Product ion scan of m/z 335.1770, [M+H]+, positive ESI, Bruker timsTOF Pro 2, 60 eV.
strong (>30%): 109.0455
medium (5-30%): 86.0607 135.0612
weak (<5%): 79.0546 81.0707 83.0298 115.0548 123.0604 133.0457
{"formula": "C18H23FN2O3", "smiles": "NC(=O)C1CN(C(=O)C2(c3cccc(F)c3)CCCCC2)CCO1"}
